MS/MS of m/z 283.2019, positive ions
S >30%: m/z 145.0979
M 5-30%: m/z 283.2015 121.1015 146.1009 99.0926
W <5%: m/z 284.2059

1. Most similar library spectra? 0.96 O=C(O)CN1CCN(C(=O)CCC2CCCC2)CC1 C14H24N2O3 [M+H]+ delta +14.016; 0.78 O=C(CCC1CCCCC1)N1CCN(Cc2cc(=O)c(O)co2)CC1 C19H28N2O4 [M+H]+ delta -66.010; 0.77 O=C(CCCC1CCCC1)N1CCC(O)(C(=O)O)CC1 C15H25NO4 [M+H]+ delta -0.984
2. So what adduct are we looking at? [M+H]+
3. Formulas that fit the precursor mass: C15H26N2O3 (+1.0 ppm), C8H23FN8O2 (+6.5 ppm), C15H29ClF2 (+7.2 ppm); 11 CHNOPSFCl formulas within 10 ppm
4. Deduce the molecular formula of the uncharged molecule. C15H26N2O3
5. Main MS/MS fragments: 145.0979 C6H13N2O2+; 121.1015 C9H13+; 99.0926 C5H11N2+
6. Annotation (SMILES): C(=O)(CCC1CCCCC1)N1CCN(CC(=O)O)CC1
7. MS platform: Bruker timsTOF Pro 2
8. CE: 20 eV
9. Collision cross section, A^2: 181.0
